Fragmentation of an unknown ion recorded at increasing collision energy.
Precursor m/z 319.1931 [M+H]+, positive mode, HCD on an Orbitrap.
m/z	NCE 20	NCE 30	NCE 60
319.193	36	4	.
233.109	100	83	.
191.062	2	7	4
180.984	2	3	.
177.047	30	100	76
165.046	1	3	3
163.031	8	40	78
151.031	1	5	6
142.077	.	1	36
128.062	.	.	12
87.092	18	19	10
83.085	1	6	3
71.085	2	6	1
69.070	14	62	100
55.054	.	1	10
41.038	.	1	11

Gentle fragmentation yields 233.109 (C15H18Cl+) as the main ion, while stronger fragmentation makes 69.070 (C5H9+) the main ion.
1. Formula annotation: C19H27ClN2
2. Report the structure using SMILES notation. CC1(C)CCC(CN2CCNCC2)=C(c2ccc(Cl)cc2)C1
